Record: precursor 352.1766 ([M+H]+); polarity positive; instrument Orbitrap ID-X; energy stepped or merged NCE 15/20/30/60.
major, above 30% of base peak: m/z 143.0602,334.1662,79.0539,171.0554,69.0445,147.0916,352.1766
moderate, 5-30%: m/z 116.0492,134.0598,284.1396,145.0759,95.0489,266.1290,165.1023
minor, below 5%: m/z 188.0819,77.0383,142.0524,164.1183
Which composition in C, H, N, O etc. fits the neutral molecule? C19H21N5O2. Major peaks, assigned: 334.1662 C19H20N5O+; 171.0554 C10H7N2O+; 143.0602 C9H7N2+; 79.0539 C6H7+; 69.0445 C3H5N2+. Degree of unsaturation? 12. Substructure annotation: amide, alcohol, benzene ring, pyrazole. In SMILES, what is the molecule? O=C(NC1CC(Cn2cccn2)CC1O)c1cccc(-c2ccn[nH]2)c1.
